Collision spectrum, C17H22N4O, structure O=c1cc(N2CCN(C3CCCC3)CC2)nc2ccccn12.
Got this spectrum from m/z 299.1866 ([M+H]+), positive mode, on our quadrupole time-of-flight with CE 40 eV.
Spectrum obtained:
strong (>30%): 188.083 [C10H10N3O+]
medium (5-30%): 78.035 [C5H4N+] 112.113 [C7H14N+] 145.041 [C8H5N2O+] 160.088 [C9H10N3+] 214.098 [C12H12N3O+] 216.113 [C12H14N3O+] 299.188 [C17H23N4O+]
CCS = 175.1
